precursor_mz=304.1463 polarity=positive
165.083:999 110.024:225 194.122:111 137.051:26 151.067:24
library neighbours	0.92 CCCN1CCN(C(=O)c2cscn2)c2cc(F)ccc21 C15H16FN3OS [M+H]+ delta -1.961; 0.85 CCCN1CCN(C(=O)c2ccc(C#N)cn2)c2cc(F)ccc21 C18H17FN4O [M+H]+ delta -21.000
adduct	[M+H]+
candidate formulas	C16H18FN3O2 (+2.4 ppm), C8H22FN5O4S (+4.5 ppm), C11H19ClFN7 (+5.2 ppm); 27 CHNOPSFCl formulas within 10 ppm
formula	C16H18FN3O2
smiles	CCCN1CCN(C(=O)c2ncoc2C)c2cc(F)ccc21
instrument	Bruker timsTOF Pro 2
collision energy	40 eV
ccs	167.4
